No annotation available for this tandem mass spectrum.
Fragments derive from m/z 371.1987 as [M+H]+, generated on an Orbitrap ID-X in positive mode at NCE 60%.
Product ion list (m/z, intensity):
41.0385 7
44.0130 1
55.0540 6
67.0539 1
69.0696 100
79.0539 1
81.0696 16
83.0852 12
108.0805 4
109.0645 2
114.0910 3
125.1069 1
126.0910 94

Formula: C18H30N2O4S
Groups: amide; sulfonamide
Smiles: O=C(NC1CCC(C(=O)NS(=O)(=O)CC2CCC2)CC1)C1CCCC1
